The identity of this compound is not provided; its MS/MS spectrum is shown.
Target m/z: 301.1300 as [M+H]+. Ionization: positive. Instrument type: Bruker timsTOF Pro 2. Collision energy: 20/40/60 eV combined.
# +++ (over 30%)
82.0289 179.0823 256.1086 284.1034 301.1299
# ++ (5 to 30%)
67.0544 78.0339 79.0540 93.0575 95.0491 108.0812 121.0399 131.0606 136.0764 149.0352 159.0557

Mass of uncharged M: 300.1222. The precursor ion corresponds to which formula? C15H17N4O3+. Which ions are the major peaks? 284.1034 C15H14N3O3+; 256.1086 C14H14N3O2+; 179.0823 C9H11N2O2+; 159.0557 C9H7N2O+; 149.0352 C7H5N2O2+; 136.0764 C8H10NO+; 108.0812 C7H10N+; 82.0289 C4H4NO+. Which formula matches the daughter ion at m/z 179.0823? C9H11N2O2+. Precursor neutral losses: H3N (ammonia) to 284.1034; CH3NO (formamide (or NH3 + CO)) to 256.1086. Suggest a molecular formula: C15H16N4O3. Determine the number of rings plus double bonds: 10. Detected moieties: amide, pyridine, pyrrolidine. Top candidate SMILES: Cc1cc(C2CCCN2C(=O)c2ccc(C(N)=O)nc2)on1.
